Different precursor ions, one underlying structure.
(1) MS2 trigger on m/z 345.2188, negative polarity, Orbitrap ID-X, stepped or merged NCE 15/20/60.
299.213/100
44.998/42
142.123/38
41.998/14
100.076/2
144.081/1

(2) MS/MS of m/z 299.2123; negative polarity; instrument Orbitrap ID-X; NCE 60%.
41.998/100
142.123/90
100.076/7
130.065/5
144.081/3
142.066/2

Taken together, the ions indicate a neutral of 300.2206 from 345.2188 as [M+HCOO]-; 300.2196 from 299.2123 as [M-H]-.
Formula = C19H28N2O
Fragments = from the [M-H]- precursor, 144.081 C10H10N-, 142.123 C8H16NO-, 130.065 C9H8N-, 100.076 C5H10NO-, 41.998 CNO-
Smiles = CCCC(CCC)C(=O)NCCc1c[nH]c2ccc(C)cc12
